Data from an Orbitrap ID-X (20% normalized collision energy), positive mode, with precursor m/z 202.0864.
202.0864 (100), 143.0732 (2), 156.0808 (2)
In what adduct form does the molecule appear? [M+H]+
Neutral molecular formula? C12H11NO2
Structural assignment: n1ccc(CCC(=O)O)c2ccccc12
Known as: 4-quinolinepropanoic acid
